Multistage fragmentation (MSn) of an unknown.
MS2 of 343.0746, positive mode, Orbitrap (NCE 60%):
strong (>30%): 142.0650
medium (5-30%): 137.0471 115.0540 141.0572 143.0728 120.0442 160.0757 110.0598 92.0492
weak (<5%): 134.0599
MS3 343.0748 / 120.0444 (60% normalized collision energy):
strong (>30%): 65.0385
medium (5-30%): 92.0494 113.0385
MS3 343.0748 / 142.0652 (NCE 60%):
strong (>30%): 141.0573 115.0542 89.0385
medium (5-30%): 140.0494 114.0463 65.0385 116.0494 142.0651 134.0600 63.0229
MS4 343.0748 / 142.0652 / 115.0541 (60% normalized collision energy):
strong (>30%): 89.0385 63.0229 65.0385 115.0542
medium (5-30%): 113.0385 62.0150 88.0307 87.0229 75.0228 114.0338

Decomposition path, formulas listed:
C17H15N2O4S+, minus C10H9NO3S gives C7H6NO+
C17H15N2O4S+, minus C7H7NO4S gives C10H8N+, minus CHN gives C9H7+
Adduct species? [M+H]+
Determine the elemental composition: C17H14N2O4S
Structural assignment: Cc1cc(S(=O)(=O)Nc2cccc(C(=O)O)c2)c2ncccc2c1
